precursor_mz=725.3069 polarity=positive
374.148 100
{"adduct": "[2M+Na]+", "neutral_mass": "351.1583", "formula": "C20H21N3O3", "rdbe": "12", "instrument": "Bruker timsTOF Pro 2", "collision_energy": "40 eV", "ccs": "269.6"}
